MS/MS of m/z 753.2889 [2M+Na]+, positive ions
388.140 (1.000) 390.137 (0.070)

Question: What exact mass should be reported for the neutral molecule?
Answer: 365.1506
Question: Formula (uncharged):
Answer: C18H24ClN3O3
Question: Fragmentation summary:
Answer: 388.140 C18H24ClN3NaO3+
Question: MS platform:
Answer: Bruker timsTOF Pro 2
Question: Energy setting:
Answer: 40 eV
Question: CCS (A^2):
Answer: 256.5
